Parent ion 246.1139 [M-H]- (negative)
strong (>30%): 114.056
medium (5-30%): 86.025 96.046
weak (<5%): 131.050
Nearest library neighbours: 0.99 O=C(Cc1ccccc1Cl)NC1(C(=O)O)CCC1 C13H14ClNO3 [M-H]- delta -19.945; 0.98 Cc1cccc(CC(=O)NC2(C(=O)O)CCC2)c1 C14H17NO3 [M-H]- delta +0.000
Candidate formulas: C14H17NO3 (+1.3 ppm), C7H17N7OS (-1.4 ppm), C9H17F4NO2 (+6.6 ppm), C7H14FN7O2 (+7.6 ppm); 9 CHNOPSFCl formulas within 10 ppm
Formula: C14H17NO3
For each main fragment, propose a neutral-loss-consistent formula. 131.050 C9H7O-, 114.056 C5H8NO2-, 96.046 C5H6NO-, 86.025 C3H4NO2-
What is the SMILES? Cc1ccc(CC(=O)NC2(C(=O)O)CCC2)cc1
Which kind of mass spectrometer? Bruker timsTOF Pro 2
Energy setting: 40 eV
Collision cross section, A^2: 166.8
